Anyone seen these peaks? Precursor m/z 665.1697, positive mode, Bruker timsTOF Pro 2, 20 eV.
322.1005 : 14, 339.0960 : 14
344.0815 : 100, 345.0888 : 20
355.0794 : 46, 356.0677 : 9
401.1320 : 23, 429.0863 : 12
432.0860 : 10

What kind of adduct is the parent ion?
[2M+Na]+
Suggest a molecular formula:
C12H20ClN3O3S
